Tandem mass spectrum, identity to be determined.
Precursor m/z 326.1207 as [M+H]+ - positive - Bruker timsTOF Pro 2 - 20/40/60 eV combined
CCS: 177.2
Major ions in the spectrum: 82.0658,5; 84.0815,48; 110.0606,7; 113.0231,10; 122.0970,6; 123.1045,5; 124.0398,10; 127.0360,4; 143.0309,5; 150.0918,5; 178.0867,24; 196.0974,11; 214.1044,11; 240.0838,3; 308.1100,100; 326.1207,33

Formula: C16H17F2NO4
Exam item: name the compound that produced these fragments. 2-[4-(2,4-difluorophenoxy)piperidine-1-carbonyl]cyclopropane-1-carboxylic acid
What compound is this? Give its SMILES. O=C(O)C1CC1C(=O)N1CCC(Oc2ccc(F)cc2F)CC1
